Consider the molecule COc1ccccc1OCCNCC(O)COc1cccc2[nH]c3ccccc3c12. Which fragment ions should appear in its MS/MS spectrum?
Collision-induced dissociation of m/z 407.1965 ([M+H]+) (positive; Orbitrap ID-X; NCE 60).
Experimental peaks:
44.0494  9, 56.0494  82, 82.0649  11, 84.0806  8, 95.0490  10, 100.0755  100, 168.0810  10, 183.0682  10, 184.0760  13, 194.0967  47, 196.0761  9, 222.0921  14
